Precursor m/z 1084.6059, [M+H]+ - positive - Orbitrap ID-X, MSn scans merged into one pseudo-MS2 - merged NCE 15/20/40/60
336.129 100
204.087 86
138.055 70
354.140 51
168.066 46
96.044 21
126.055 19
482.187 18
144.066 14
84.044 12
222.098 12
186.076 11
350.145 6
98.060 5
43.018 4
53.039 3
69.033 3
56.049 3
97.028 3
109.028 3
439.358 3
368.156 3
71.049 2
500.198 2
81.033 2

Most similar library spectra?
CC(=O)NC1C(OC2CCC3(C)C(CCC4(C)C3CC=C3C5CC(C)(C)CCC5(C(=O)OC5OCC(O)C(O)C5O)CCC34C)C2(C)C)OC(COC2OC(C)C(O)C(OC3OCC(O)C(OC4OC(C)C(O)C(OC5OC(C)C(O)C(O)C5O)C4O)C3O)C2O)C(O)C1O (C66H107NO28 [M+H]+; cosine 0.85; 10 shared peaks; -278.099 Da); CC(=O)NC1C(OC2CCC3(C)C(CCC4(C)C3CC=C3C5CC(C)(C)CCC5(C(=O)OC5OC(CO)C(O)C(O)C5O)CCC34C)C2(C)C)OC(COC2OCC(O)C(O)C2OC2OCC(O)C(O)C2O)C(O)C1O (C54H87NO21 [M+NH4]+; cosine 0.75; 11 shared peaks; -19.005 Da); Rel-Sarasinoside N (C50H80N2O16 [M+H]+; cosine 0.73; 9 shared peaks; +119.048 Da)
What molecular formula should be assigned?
C55H89NO20
What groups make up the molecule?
ester, amide, alcohol, glycoside
Proposed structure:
CC(=O)NC1C(OC2CCC3(C)C(CCC4(C)C3CC=C3C5CC(C)(C)CCC5(C(=O)OC5OCC(O)C(O)C5O)CCC34C)C2(C)C)OC(COC2OC(C)C(O)C(OC3OC(C)C(O)C(O)C3O)C2O)C(O)C1O
